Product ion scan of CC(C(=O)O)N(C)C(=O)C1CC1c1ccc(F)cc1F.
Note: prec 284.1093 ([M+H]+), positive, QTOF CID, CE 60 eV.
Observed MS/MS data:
small (up to 5%)	83.030, 117.015, 180.039 [C10H6F2O+], 191.043
medium (5 to 30%)	101.021, 107.030, 123.024, 151.036 [C9H5F2+], 153.052 [C9H7F2+]
large (over 30%)	127.036 [C7H5F2+], 133.046, 143.030, 163.036 [C10H5F2+]
CCS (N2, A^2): 161.8
